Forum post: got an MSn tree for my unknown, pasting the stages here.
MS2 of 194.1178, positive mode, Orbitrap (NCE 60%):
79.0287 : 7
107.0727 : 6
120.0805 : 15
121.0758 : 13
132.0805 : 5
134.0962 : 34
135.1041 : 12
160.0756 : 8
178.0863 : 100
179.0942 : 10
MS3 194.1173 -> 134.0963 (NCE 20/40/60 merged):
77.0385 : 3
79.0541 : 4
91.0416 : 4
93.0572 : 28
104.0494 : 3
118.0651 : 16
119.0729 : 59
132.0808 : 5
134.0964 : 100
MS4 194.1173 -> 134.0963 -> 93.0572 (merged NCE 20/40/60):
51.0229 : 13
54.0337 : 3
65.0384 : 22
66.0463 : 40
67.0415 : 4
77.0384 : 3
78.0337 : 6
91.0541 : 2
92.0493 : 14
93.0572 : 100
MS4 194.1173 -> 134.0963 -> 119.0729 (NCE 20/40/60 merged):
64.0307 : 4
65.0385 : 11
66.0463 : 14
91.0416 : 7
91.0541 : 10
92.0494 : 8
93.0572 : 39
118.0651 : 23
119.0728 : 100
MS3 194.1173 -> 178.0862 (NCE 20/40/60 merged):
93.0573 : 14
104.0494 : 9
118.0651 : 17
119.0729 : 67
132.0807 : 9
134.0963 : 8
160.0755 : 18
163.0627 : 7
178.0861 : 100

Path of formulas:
C11H16NO2+ -(C2H4O2)-> C9H12N+ -(C3H5)-> C6H7N+
C11H16NO2+ -(C2H4O2)-> C9H12N+ -(CH3)-> C8H9N+
C11H16NO2+ -(CH4)-> C10H12NO2+
{"adduct": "[M+H]+", "formula": "C11H15NO2", "smiles": "CCc1nc(C(C)C)ccc1C(=O)O"}
